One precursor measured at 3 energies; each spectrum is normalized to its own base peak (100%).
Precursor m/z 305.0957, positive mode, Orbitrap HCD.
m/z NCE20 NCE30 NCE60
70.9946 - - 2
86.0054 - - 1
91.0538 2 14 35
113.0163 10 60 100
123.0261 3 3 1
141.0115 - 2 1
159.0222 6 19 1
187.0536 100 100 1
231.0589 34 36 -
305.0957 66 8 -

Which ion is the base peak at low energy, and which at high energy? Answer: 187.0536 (C7H11N2O2S+) and 113.0163 (C4H5N2S+), respectively.
Name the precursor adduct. [M+H]+. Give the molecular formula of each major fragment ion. 231.0589 C12H11N2OS+; 187.0536 C7H11N2O2S+; 159.0222 C5H7N2O2S+; 113.0163 C4H5N2S+; 91.0538 C7H7+. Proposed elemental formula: C15H16N2O3S. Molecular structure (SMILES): CCOC(=O)Cc1csc(NC(=O)Cc2ccccc2)n1.
